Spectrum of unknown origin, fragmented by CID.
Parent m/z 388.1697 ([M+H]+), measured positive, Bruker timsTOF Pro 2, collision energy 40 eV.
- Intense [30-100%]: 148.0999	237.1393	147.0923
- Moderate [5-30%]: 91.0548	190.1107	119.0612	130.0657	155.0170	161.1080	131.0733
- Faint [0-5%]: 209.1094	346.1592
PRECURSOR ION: C20H26N3O3S+
FRAGMENTS: 237.1393 C16H17N2+; 190.1107 C11H14N2O+; 155.0170 C7H7O2S+; 148.0999 C9H12N2+; 147.0923 C9H11N2+; 130.0657 C9H8N+; 119.0612 C7H7N2+; 91.0548 C7H7+
FORMULA: C20H25N3O3S
SMILES: CC(=O)N1CCCN(Cc2cccc(S(=O)(=O)N(C)C)c2)c2ccccc21
